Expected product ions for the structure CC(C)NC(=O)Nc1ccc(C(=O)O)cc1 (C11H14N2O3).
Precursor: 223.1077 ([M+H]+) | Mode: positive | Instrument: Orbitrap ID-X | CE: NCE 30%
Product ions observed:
up to 5%: 95.0488 [C6H7O+]; 164.0341 [C8H6NO3+]; 223.1076 [C11H15N2O3+]. 5 to 30%: 57.0696; 60.0805 [C3H10N+]; 120.0441 [C7H6NO+]; 181.0607 [C8H9N2O3+]. over 30%: 94.0648 [C6H8N+]; 138.0547 [C7H8NO2+].
